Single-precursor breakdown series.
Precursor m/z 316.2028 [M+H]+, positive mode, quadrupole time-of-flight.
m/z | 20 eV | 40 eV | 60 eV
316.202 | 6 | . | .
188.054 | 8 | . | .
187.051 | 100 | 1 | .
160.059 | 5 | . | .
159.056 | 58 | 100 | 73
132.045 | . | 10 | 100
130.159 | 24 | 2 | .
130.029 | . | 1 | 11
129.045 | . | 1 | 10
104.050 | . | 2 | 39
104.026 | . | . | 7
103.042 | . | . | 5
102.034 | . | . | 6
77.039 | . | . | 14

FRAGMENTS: 187.051 C10H7N2O2+; 159.056 C9H7N2O+; 130.159 C8H20N+; 130.029 C8H4NO+; 77.039 C6H5+
FORMULA: C18H25N3O2
SMILES: CC(C)CN(CC(C)C)C(=O)Cn1ncc2ccccc2c1=O
